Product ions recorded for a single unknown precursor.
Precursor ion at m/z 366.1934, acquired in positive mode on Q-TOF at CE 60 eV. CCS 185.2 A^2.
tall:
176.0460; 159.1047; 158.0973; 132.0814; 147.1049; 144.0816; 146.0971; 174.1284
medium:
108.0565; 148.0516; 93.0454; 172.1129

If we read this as [M+H]+, the neutral should be 366.1934 - 1.0073 = 365.1861 Da.
Of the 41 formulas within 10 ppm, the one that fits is C20H23N5O2 (+2.6 ppm, RDBE 12).
So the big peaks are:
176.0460 C8H6N3O2+, loss of C12H18N2
159.1047 C11H13N+, loss of C9H11N4O2
158.0973 C11H12N+, loss of C9H12N4O2
147.1049 C10H13N+, loss of C10H11N4O2
146.0971 C10H12N+, loss of C10H12N4O2
144.0816 C10H10N+, loss of C10H14N4O2
132.0814 C9H10N+, loss of C11H14N4O2
Record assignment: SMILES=c12cnn(C)c1ncc(C(=O)N1CCCC1c1cccc(N(C)C)c1)c2O; formula=C20H23N5O2
